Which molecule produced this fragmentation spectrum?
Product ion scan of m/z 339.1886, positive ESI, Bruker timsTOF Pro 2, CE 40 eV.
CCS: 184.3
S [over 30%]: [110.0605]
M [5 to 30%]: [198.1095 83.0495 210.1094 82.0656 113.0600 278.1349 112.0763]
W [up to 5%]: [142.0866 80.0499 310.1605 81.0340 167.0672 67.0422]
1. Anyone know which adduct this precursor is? [M+H]+
2. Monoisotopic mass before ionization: 338.1806
3. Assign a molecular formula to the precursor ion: C18H25F2N2O2+
4. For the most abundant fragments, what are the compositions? 210.1094 C12H14F2N+, 198.1095 C11H14F2N+, 110.0605 C6H8NO+, 83.0495 C5H7O+, 82.0656 C5H8N+
5. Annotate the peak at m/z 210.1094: C12H14F2N+
6. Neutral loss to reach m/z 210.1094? C6H11NO2
7. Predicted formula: C18H24F2N2O2
8. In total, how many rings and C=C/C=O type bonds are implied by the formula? 7
9. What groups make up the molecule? amide; methoxy; secondary amine; benzene ring; piperidine; pyrrolidine; aryl fluoride
10. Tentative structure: COCC1(C(=O)N2CCC(c3cccc(F)c3F)CC2)CCNC1
11. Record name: 4-(2,3-difluorophenyl)-1-[3-(methoxymethyl)pyrrolidine-3-carbonyl]piperidine
